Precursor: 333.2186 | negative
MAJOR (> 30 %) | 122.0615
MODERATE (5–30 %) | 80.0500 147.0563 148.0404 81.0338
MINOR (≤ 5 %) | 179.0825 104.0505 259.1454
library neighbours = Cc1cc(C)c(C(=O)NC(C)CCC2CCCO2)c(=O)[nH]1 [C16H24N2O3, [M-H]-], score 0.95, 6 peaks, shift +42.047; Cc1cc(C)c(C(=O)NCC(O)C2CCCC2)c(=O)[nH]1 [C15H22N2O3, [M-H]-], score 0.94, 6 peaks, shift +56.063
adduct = [M-H]-
formula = C19H30N2O3
precursor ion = C19H29N2O3-
rdbe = 6
groups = amide, alcohol, pyridine
smiles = O=C(NCC1(O)CCC(C(C)(C)C)CC1)c1c(C)cc(C)[nH]c1=O
instrument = Bruker timsTOF Pro 2
collision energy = 60 eV
ccs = 191.6
